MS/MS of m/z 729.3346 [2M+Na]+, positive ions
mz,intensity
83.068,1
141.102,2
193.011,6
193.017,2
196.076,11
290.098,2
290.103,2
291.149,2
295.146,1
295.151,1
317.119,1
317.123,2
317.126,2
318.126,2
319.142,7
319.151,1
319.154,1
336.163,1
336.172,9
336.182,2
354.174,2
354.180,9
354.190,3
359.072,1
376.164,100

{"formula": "C20H23N3O3", "fragments": "376.164 C20H23N3NaO3+; 319.142 C18H20N2NaO2+; 196.076 C13H10NO+", "groups": "amide, alcohol, benzene ring, pyridine, piperidine", "smiles": "Cc1ccc(-c2cncc(C(=O)N3CCCC(O)(CC(N)=O)C3)c2)cc1", "instrument": "Bruker timsTOF Pro 2", "collision_energy": "60 eV", "ccs": "266.8"}
